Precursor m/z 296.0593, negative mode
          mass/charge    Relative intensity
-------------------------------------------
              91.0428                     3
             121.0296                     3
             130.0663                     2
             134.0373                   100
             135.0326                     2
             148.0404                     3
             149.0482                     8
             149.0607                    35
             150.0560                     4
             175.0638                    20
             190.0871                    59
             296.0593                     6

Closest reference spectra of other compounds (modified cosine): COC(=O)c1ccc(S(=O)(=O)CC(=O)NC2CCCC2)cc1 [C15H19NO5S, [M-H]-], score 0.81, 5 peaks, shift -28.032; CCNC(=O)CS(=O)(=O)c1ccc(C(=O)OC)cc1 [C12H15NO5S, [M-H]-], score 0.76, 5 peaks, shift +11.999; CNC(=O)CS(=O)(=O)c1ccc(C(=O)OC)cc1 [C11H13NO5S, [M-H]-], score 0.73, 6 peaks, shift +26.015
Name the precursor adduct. [M-H]-
Give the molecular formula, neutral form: C13H15NO5S
Fragment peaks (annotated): 134.0373 C8H6O2-; 121.0296 C7H5O2-
Structure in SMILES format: COC(=O)c1ccc(S(=O)(=O)CC(=O)NC2CC2)cc1
MS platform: Orbitrap ID-X, MSn scans merged into one pseudo-MS2
Which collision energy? merged NCE 20/30/40/60
